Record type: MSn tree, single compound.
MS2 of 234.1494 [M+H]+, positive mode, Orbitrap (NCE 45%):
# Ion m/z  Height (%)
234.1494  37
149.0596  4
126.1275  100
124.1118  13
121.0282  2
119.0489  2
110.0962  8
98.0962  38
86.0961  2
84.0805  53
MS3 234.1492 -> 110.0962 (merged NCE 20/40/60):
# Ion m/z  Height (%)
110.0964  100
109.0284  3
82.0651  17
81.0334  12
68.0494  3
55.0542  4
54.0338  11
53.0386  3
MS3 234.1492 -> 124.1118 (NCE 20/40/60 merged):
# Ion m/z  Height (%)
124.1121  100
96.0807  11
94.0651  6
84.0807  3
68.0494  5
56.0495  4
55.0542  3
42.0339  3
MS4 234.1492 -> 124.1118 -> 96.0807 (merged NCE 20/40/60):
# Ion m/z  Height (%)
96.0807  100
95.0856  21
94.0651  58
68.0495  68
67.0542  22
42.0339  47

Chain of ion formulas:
C14H20NO2+ -(C7H8O2)-> C7H12N+
C14H20NO2+ -(C6H6O2)-> C8H14N+ -(C2H4)-> C6H10N+
FORMULA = C14H19NO2
NAME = Piperoxan
SMILES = c1ccc2c(c1)OCC(CN1CCCCC1)O2
